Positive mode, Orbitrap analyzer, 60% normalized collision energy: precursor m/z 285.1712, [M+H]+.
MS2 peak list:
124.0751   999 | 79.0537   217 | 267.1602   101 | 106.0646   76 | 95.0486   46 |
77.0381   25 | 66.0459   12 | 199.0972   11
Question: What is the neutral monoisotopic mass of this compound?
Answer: 284.1637
Question: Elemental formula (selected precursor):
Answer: C16H21N4O+
Question: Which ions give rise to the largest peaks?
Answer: 267.1602 C16H19N4+, 106.0646 C7H8N+
Question: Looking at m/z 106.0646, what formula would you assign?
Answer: C7H8N+
Question: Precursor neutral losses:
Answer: H2O (water) to 267.1602
Question: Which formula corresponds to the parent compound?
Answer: C16H20N4O
Question: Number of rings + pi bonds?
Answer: 9
Question: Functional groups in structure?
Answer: amide, pyridine, pyrazole
Question: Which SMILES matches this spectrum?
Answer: CCc1ccnc(C(=O)Nc2cc(C3CCCC3)[nH]n2)c1
